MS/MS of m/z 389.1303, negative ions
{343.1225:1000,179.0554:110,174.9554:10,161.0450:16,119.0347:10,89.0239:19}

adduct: [M+HCOO]-
neutral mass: 344.1319
formula: C12H24O11
precursor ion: C13H25O13-
np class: Carbohydrates > Saccharides
smiles: OC(CO)C(O)C(OC1OC(CO)C(O)C(O)C1O)C(O)CO
instrument: Orbitrap ID-X
collision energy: 15% (normalized)
